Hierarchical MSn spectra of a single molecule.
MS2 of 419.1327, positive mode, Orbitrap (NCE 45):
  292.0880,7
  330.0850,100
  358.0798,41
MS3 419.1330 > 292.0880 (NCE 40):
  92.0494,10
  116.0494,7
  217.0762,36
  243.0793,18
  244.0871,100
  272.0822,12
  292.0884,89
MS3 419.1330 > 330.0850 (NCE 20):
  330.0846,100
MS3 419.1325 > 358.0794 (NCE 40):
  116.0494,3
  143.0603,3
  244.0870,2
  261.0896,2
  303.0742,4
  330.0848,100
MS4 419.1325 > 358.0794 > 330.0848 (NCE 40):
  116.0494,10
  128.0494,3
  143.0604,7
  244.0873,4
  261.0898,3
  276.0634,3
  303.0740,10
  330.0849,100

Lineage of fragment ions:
C20H18F3N4O3+ -(C3H7F2NO2)-> C17H11FN3O+
C20H18F3N4O3+ -(C3H7NO2)-> C17H11F3N3O+
C20H18F3N4O3+ -(C2H7NO)-> C18H11F3N3O2+ -(CO)-> C17H11F3N3O+
{"adduct": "[M+H]+", "formula": "C20H17F3N4O3", "smiles": "O=C(NCCO)c1cccc(-c2cc(Nc3ccc(OC(F)(F)F)cc3)ncn2)c1", "name": "GNF-5"}
